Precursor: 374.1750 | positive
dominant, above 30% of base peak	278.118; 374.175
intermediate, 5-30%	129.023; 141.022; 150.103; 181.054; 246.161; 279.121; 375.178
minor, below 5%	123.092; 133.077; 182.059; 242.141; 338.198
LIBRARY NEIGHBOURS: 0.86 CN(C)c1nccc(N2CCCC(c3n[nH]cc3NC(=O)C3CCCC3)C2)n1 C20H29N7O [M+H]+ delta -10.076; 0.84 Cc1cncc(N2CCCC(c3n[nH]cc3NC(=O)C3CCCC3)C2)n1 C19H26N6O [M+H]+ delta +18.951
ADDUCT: [M+H]+
NEUTRAL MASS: 373.1669
FORMULA: C19H24ClN5O
SMILES: O=C(Nc1c[nH]nc1C1CCCN(c2ccncc2Cl)C1)C1CCCC1
INSTRUMENT: Bruker timsTOF Pro 2
COLLISION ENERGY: 40 eV
CCS: 189.2
